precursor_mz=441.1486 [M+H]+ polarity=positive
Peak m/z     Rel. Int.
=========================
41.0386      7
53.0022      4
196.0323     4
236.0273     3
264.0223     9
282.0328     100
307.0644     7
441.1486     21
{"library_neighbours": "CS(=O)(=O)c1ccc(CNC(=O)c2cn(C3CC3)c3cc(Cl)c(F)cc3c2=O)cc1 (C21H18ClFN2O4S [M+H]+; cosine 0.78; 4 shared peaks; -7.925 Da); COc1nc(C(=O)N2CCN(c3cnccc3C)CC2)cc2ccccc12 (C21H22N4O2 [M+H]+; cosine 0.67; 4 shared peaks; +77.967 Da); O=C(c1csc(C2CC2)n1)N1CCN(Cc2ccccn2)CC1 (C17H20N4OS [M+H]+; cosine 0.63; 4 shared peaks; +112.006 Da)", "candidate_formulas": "C15H32Cl2F2N4S2 (-0.1 ppm), C23H22ClFN4O2 (-0.5 ppm), C11H31Cl2N8O2PS (+1.8 ppm), C10H30Cl2N10OS2 (-2.1 ppm); 128 CHNOPSFCl formulas within 5 ppm", "formula": "C23H22ClFN4O2", "precursor_ion": "C23H23ClFN4O2+", "smiles": "Cc1ccncc1N1CCN(C(=O)c2cn(C3CC3)c3cc(Cl)c(F)cc3c2=O)CC1", "instrument": "Orbitrap ID-X, MSn scans merged into one pseudo-MS2", "collision_energy": "merged NCE 20/30/40/60"}
